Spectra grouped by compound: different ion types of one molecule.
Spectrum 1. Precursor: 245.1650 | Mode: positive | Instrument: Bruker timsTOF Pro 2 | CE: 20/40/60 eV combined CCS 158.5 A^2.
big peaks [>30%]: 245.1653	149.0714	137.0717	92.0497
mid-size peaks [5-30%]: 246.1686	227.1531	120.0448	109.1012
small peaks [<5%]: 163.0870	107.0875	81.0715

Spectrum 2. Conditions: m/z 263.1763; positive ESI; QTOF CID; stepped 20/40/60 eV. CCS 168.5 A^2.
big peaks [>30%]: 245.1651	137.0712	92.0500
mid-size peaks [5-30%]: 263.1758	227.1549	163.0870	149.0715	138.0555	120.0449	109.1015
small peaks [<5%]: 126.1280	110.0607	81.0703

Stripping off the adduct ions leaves 262.1683 from 245.1650 as [M+H-H2O]+; 262.1690 from 263.1763 as [M+H]+.
1. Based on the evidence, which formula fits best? C15H22N2O2
2. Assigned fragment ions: from the [M+H-H2O]+ precursor, 149.0714 C8H9N2O+; 137.0717 C7H9N2O+; 120.0448 C7H6NO+; 109.1012 C8H13+; 92.0497 C6H6N+
3. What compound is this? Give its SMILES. Cc1cccc(C(=O)NCC(O)C2CCCCC2)n1
4. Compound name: N-(2-cyclohexyl-2-hydroxyethyl)-6-methylpyridine-2-carboxamide
